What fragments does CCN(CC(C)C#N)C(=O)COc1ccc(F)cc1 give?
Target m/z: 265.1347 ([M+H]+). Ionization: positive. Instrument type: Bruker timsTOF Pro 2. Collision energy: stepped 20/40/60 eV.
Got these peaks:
# mass/charge,height,annotation
68.050,6,C4H6N+
72.045,7,C3H6NO+
74.015,6,C6H2+
75.023,14,C6H3+
77.039,12,C6H5+
86.060,5,C4H8NO+
87.068,5,C4H9NO+
95.029,78,C6H4F+
97.045,34,C6H6F+
100.076,5,C5H10NO+
111.092,6,C6H11N2+
123.036,4,
125.040,100,C7H6FO+
125.108,13,C7H13N2+
154.111,3,C8H14N2O+
180.083,18,C10H11FNO+
182.099,12,C10H13FNO+
198.093,23,C10H13FNO2+
210.093,5,C11H13FNO2+
265.135,20,C14H18FN2O2+
CCS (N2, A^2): 161.2
